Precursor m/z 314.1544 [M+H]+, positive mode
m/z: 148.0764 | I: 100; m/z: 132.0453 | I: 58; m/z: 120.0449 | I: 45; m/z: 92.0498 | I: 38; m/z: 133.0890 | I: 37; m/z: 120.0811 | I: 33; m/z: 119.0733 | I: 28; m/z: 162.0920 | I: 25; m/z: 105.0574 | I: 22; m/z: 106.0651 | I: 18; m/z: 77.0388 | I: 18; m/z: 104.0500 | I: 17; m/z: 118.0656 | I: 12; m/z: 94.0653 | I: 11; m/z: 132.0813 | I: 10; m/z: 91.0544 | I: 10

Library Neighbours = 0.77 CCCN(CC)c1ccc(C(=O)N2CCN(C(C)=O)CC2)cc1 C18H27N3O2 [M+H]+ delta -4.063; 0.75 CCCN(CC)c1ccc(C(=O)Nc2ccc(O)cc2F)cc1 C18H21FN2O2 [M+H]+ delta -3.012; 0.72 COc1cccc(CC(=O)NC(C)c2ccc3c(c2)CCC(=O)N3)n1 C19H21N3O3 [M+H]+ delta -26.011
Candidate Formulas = C14H21ClFN5 (+0.5 ppm), C14H23N3O3S (+3.5 ppm), C13H25ClFNO4 (+4.8 ppm); 33 CHNOPSFCl formulas within 10 ppm
Formula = C14H23N3O3S
Precursor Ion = C14H24N3O3S+
Fragments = 148.0764 C9H10NO+; 132.0453 C8H6NO+; 120.0449 C7H6NO+
Name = 4-[ethyl(propyl)amino]-N-(2-sulfamoylethyl)benzamide
Smiles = CCCN(CC)c1ccc(C(=O)NCCS(N)(=O)=O)cc1
Instrument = Bruker timsTOF Pro 2
Collision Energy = 60 eV
